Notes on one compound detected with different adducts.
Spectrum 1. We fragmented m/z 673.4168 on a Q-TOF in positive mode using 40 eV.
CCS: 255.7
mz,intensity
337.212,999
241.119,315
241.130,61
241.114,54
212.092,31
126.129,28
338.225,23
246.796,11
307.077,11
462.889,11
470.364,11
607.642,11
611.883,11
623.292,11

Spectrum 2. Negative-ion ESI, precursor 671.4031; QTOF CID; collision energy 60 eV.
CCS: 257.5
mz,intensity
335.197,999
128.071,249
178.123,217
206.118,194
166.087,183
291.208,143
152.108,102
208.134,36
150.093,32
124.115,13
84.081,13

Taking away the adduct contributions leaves 336.2048 from 673.4168 as [2M+H]+, 336.2052 from 671.4031 as [2M-H]-.
1. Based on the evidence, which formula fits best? C18H28N2O4
2. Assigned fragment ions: from the [2M-H]- precursor, 335.197 C18H27N2O4-, 206.118 C12H16NO2-, 178.123 C11H16NO-, 166.087 C9H12NO2-, 128.071 C6H10NO2-
3. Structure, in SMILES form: O=C(O)C1CCCCN1C(=O)C1CC(=O)N(C2CCCCCC2)C1
